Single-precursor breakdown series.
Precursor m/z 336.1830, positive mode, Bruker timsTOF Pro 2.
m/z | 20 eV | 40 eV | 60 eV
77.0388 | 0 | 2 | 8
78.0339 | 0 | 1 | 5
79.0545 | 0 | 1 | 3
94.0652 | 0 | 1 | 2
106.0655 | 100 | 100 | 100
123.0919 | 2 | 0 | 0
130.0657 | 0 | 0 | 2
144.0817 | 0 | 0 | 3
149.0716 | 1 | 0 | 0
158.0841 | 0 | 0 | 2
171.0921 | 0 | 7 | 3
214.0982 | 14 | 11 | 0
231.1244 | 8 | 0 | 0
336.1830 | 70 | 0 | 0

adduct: [M+H]+
fragments: 214.0982 C12H12N3O+, 106.0655 C7H8N+
formula: C19H21N5O
smiles: O=C(NCCc1ccncc1)NCCc1ccc(-n2cccn2)cc1
